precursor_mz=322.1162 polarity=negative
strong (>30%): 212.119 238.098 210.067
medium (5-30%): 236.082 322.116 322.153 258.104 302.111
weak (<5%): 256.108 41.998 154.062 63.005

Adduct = [M-H]-
Formula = C16H16F3N3O
Fragments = 302.111 C16H14F2N3O-, 258.104 C14H13FN3O-, 238.098 C14H12N3O-, 212.119 C13H14N3-, 210.067 C12H8N3O-, 41.998 CNO-
Neutral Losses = FH (hydrogen fluoride) to 302.111
Diagnostic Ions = 41.998 = cyanate
Groups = amide; benzene ring; imidazole; trifluoromethyl
Smiles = O=C(CC(F)(F)F)Nc1cccc(-c2cn3c(n2)CCCC3)c1
Instrument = Orbitrap ID-X
Collision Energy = 30% (normalized)
